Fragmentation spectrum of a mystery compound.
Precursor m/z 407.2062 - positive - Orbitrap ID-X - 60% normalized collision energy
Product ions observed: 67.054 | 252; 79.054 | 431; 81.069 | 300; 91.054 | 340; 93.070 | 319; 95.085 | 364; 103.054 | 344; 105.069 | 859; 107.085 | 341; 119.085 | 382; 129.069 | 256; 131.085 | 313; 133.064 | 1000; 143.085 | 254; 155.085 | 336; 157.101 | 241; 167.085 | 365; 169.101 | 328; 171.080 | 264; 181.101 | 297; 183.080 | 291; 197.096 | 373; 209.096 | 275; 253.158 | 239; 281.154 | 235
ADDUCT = [M+H]+
FORMULA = C22H30O7
SMILES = C=C1C(=O)C23C(O)C1CCC2C12COC3(O)C(O)C1C(C)(C)CCC2OC(C)=O
NAME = Lasiokaurin
MAIN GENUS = Isodon
